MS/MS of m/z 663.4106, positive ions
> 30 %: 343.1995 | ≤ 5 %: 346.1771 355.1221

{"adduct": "[2M+Na]+", "formula": "C18H28N2O3", "instrument": "Bruker timsTOF Pro 2", "collision_energy": "20 eV", "ccs": "249.7"}
